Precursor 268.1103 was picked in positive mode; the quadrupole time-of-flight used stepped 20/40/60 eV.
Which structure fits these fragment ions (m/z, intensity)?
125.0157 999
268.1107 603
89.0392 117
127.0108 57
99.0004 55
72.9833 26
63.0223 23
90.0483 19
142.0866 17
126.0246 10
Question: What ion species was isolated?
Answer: [M+H-NH3]+
Question: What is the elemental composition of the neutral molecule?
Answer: C14H21ClN2O2
Question: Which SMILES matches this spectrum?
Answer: CCN(Cc1ccccc1Cl)C(=O)CC(CN)CO
